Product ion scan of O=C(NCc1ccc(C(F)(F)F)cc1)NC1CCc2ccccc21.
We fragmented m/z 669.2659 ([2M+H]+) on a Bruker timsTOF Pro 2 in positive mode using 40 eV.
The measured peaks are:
major (>30%)	117.0696 [C9H9+], 219.0744 [C9H10F3N2O+]
moderate (5-30%)	261.1024, 335.1367 [C18H18F3N2O+]
CCS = 252.1
